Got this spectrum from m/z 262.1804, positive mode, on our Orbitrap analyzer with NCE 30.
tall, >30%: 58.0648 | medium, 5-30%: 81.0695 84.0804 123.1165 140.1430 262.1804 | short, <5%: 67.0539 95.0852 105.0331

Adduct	[M+H]+
Formula	C16H23NO2
Smiles	CC1(C)CC(OC(=O)c2ccccc2)CC(C)(C)N1
